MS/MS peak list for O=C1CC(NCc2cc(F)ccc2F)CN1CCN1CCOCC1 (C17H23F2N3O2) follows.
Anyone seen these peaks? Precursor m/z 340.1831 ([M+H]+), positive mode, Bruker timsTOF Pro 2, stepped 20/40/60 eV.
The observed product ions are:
82.066 5
110.061 23
127.036 27
168.063 2
194.079 6
211.105 5
253.116 59
340.184 100
Collision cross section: 176.4
